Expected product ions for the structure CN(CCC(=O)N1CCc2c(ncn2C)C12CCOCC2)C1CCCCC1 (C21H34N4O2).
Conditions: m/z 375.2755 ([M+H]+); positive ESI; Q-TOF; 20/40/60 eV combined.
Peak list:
375.276 = 100% | 197.165 = 67% | 179.119 = 49% | 149.108 = 34% | 168.139 = 20% | 115.087 = 17% | 161.108 = 12% | 114.128 = 10% | 86.060 = 10% | 84.044 = 7% | 126.128 = 6% | 112.112 = 6%
Collision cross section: 198.1
